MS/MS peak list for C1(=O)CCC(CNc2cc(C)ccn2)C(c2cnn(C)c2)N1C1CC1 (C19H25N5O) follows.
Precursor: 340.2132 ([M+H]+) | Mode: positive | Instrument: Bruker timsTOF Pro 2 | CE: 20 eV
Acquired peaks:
high at m/z 121.077 [C7H9N2+],340.214 [C19H26N5O+].
mid at m/z 133.076 [C8H9N2+],175.087 [C10H11N2O+],220.145 [C12H18N3O+],232.145 [C13H18N3O+],283.157 [C16H19N4O+].
CCS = 180.8
